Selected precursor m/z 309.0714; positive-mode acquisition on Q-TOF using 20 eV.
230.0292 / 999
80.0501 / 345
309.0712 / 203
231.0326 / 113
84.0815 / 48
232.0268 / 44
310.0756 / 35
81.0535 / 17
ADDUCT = [M+H]+
FORMULA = C13H17BrN4
FRAGMENTS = 230.0292 C8H13BrN3+, 84.0815 C5H10N+, 80.0501 C5H6N+
RDBE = 7
NAME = 4-(4-bromo-1H-pyrazol-1-yl)-1-[(1H-pyrrol-3-yl)methyl]piperidine
SMILES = Brc1cnn(C2CCN(Cc3cc[nH]c3)CC2)c1
